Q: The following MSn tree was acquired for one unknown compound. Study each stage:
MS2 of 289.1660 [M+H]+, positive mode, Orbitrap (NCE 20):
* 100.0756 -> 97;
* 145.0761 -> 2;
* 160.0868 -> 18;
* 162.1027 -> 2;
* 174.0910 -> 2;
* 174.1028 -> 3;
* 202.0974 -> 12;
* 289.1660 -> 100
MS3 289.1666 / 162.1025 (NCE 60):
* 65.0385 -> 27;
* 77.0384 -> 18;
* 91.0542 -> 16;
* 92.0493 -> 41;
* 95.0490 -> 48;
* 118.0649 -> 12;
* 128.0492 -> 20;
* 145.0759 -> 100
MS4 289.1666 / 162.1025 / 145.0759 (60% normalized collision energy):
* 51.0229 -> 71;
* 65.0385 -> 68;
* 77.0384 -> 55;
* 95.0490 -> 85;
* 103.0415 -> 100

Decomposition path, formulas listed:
C15H21N4O2+, minus C6H9NO2 gives C9H12N3+, minus H3N gives C9H9N2+
1. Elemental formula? C15H20N4O2
2. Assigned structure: Cn1c(CNC(=O)CN2CCOCC2)nc2ccccc21
3. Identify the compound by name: N-[(1-methylbenzimidazol-2-yl)methyl]-2-morpholin-4-ylacetamide
